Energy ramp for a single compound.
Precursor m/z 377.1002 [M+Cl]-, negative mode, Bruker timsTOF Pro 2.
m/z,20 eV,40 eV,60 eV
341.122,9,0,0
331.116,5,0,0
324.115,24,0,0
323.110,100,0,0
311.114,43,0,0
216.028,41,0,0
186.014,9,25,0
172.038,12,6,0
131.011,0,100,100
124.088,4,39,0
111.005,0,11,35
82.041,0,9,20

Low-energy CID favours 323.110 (C15H14F3N4O-), whereas high-energy CID favours 131.011 (C6H2F3-).
- What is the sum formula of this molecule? C15H17F3N4O2
- Putative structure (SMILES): CC(C)n1nccc1NC(=O)NC(CO)c1cc(F)c(F)c(F)c1
